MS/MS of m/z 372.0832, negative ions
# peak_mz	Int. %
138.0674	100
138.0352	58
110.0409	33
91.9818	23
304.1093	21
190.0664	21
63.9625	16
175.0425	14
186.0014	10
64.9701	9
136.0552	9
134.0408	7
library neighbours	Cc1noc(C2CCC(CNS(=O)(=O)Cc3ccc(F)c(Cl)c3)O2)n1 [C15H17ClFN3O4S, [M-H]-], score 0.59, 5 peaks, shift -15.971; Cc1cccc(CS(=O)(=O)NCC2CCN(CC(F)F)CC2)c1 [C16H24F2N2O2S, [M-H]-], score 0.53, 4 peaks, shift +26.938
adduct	[M-H]-
neutral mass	373.0908
candidate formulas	C15H17F2N3O4S (-0.8 ppm), C15H20NO8P (-5.8 ppm), C16H20ClNO7 (-6.3 ppm), C15H17F6NOS (-8.1 ppm); 129 CHNOPSFCl formulas within 10 ppm
formula	C15H17F2N3O4S
rdbe	8
smiles	Cc1noc(C2CCC(CNS(=O)(=O)Cc3ccc(F)cc3F)O2)n1
name	1-(2,4-difluorophenyl)-N-{[(2R,5S)-5-(3-methyl-1,2,4-oxadiazol-5-yl)oxolan-2-yl]methyl}methanesulfonamide
instrument	Bruker timsTOF Pro 2
collision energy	40 eV
ccs	182.7
